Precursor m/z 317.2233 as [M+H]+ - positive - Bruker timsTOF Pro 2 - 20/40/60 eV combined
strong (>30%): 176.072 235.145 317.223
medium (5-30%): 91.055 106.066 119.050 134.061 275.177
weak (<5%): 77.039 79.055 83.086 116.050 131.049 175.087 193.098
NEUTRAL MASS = 316.2151
CANDIDATE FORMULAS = C12H28N8S (+0.8 ppm), C19H28N2O2 (+3.0 ppm), C14H29ClN6 (+5.7 ppm), C24H28 (-9.7 ppm); 13 CHNOPSFCl formulas within 10 ppm
FORMULA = C19H28N2O2
NEUTRAL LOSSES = C3H6 (propene) to 275.177
SMILES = CC(C)N(C(=O)c1cccc(CNC(C)=O)c1)C1CC(C)(C)C1
